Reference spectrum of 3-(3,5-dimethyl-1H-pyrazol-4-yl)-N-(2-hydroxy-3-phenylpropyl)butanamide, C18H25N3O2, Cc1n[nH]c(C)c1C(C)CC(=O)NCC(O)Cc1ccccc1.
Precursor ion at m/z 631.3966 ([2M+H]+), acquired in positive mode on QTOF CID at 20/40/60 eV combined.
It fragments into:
117.0706 29
123.0922 298
134.0968 23
152.1078 37
165.1029 110
176.1076 25
183.1130 42
298.1914 38
316.2026 999
